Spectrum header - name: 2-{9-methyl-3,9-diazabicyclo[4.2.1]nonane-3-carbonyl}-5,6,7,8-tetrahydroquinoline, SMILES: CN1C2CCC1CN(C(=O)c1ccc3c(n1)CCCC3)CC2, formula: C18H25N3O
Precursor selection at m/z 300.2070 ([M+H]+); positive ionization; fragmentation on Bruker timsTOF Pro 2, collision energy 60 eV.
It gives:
MAJOR (> 30 %): [117.058 132.081]
MODERATE (5–30 %): [77.039 79.055 91.055 96.081 98.097 104.050 105.070 115.055 130.065 131.073]
MINOR (≤ 5 %): [67.055 70.066 82.065 94.066 103.054 124.113 150.091 162.092]
